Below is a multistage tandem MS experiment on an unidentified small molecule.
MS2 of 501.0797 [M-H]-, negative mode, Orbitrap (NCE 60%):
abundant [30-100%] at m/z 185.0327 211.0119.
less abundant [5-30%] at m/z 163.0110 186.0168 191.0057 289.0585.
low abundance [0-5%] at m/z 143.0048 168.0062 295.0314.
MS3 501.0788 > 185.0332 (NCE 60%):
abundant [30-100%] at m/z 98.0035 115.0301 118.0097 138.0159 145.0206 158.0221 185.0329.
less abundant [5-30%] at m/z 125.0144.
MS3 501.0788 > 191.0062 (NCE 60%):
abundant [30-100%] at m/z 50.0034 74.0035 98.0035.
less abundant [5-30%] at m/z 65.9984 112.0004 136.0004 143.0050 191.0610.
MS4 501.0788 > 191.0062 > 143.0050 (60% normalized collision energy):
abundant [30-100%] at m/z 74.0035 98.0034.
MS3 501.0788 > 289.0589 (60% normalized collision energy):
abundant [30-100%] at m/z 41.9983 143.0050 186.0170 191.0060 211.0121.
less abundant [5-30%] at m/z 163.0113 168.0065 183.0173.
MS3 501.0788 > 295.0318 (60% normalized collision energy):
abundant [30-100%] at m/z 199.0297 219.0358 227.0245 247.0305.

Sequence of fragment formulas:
C24H11F6N4O2- -(C16H7F3N2O2)-> C8H4F3N2-
C24H11F6N4O2- -(C15H10F4N2O)-> C9HF2N2O-
C24H11F6N4O2- -(C9H3F3N2O)-> C15H8F3N2O-
Which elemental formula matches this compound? C24H12F6N4O2
Resolved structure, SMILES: N#Cc1ccc(NC(=O)c2cccc(C(=O)Nc3ccc(C#N)c(C(F)(F)F)c3)c2)cc1C(F)(F)F
So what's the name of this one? DJ-V-159
